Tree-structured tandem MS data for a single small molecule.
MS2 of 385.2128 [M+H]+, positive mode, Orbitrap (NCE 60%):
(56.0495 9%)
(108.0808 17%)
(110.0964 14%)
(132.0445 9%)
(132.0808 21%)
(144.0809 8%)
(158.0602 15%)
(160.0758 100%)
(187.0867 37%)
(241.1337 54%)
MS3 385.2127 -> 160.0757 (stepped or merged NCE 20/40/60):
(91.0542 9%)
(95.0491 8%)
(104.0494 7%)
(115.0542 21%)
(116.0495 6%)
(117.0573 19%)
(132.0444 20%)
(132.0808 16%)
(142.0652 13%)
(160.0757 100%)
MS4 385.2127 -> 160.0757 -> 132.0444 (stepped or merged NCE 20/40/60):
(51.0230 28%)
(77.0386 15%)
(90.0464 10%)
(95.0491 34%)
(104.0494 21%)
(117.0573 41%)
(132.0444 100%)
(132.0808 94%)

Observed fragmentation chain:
C22H29N2O4+ -(C12H19NO3)-> C10H10NO+ -(C2H4)-> C8H6NO+
- Formula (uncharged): C22H28N2O4
- What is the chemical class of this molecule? Indolizidines
- Write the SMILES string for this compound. CCC1CN2CCC3(C(=O)Nc4ccccc43)C2CC1C(=COC)C(=O)OC
- Reported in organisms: Uncaria rhynchophylla, Uncaria tomentosa, Uncaria attenuata, Mitragyna speciosa and 23 more
